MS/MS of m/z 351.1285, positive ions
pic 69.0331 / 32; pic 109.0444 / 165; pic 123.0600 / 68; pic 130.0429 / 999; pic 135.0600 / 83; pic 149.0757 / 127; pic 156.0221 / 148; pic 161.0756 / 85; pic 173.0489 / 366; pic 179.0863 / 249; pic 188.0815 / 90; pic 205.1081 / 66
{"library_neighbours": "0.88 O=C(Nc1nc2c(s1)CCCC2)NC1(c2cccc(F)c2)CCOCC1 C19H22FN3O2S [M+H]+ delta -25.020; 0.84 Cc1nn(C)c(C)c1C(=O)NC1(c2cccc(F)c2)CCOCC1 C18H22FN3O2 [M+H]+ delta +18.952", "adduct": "[M+H]+", "neutral_mass": "350.1213", "candidate_formulas": "C16H19FN4O2S (-0.1 ppm), C14H21F2N2O4P (+1.5 ppm), C10H19ClN8O4 (-1.6 ppm), C11H22F4N4S2 (-2.8 ppm); 45 CHNOPSFCl formulas within 5 ppm", "formula": "C16H19FN4O2S", "fragments": "179.0863 C11H12FO+, 173.0489 C5H9N4OS+, 161.0756 C11H10F+, 156.0221 C5H6N3OS+, 149.0757 C10H10F+, 135.0600 C9H8F+, 130.0429 C4H8N3S+, 109.0444 C7H6F+", "groups": "urea, benzene ring, aryl fluoride", "smiles": "CCc1nnc(NC(=O)NC2(c3ccc(F)cc3)CCOCC2)s1", "instrument": "Orbitrap ID-X", "collision_energy": "NCE 30%"}
